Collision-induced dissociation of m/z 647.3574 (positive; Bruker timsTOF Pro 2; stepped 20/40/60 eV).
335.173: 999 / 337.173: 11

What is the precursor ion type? [2M+Na]+. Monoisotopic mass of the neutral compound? 312.1838. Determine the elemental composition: C19H24N2O2. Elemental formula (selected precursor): C38H48N4NaO4+.
